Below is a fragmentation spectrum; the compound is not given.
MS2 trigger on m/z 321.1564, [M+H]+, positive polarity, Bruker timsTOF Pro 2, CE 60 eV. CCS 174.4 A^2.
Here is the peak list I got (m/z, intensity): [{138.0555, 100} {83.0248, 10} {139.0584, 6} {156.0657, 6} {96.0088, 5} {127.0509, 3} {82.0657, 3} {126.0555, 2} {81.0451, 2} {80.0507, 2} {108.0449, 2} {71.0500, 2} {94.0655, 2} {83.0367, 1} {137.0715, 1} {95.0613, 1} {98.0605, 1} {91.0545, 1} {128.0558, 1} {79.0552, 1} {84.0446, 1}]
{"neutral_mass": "320.1485", "precursor_ion": "C15H21N4O4+", "fragments": "138.0555 C7H8NO2+; 96.0088 C4H2NO2+; 83.0248 C3H3N2O+", "formula": "C15H20N4O4", "rdbe": "8", "groups": "amide, morpholine", "smiles": "CCCc1cc(C(=O)N2CC(C)OC(c3nc(C)no3)C2)no1"}
